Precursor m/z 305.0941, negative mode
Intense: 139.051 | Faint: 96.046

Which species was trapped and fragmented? [M-H]-. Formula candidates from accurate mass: C15H15FN2O4 (-0.7 ppm), C14H18F3O2P (+5.6 ppm), C18H14F4 (-5.8 ppm), C13H14F4N2O2 (+7.3 ppm), C10H21F2O6P (-9.8 ppm); 51 CHNOPSFCl formulas within 10 ppm. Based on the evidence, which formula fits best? C15H15FN2O4. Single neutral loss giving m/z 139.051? C9H7FO2. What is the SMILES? c1(C(=O)NCC(C(=O)O)c2ccc(F)cc2)c(C)noc1C. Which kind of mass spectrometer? Bruker timsTOF Pro 2. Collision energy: 20 eV. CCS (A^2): 245.4.
